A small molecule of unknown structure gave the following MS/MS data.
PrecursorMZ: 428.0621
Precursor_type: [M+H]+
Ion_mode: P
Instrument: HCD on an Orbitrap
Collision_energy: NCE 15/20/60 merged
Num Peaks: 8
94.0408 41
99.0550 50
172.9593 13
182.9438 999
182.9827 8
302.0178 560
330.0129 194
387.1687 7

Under [M+H]+, neutral M equals 428.0621 - 1.0073 = 427.0548 Da.
Allowing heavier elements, C20H18BrN3O3 fits at +3.9 ppm (RDBE 13).
Product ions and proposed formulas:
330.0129 C16H13BrNO2+, loss of C4H6N2O
302.0178 C15H13BrNO+, loss of C5H6N2O2
182.9438 C7H4BrO+, loss of C13H15N3O2
99.0550 C4H7N2O+, loss of C16H12BrNO2
Output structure Cc1cc(NC(=O)C(Cc2ccccc2)NC(=O)c2ccccc2Br)no1, formula C20H18BrN3O3.
A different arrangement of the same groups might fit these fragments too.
